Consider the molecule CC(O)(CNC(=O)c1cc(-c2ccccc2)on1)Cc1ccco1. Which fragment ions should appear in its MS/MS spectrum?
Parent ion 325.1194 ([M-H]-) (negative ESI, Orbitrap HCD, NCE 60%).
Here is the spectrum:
data <- data.frame(mzs = c(41.003, 41.998, 65.998, 70.030, 102.034, 144.045),
  intensities = c(0.17, 0.16, 0.41, 0.08, 0.44, 1.00),
  ion = c("C2HO-", "CNO-", "C3NO-", "C3H4NO-", NA, NA))
